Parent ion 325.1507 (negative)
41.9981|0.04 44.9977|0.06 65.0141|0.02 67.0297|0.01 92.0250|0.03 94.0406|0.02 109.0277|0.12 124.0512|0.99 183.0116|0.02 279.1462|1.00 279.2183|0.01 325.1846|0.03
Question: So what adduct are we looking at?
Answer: [M+HCOO]-
Question: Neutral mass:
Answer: 280.1535
Question: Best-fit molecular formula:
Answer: C13H20N4O3
Question: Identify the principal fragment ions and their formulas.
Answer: 279.1462 C13H19N4O3-; 124.0512 C5H6N3O-; 109.0277 C4H3N3O-; 92.0250 C4H2N3-; 41.9981 CNO-
Question: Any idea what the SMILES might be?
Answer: C(=O)(Nc1ccnc(OC)n1)NC1CCOC(C)(C)C1
Question: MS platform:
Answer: Orbitrap ID-X
Question: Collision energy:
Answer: stepped or merged NCE 15/20/60
